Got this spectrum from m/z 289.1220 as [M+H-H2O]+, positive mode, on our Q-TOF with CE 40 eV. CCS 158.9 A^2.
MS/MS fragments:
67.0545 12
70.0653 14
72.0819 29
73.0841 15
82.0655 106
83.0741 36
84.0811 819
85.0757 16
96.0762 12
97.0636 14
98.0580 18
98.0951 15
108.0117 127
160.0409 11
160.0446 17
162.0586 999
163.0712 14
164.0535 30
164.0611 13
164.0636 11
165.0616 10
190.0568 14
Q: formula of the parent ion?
C12H21N2O4S+
Identify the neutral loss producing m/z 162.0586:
C6H9NO2
Predicted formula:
C12H22N2O5S
RDBE:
3
Best-matching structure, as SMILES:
CC(C)N(CC(=O)O)C(=O)C1CCN(S(C)(=O)=O)CC1
Known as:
2-[1-(1-methanesulfonylpiperidin-4-yl)-N-(propan-2-yl)formamido]acetic acid
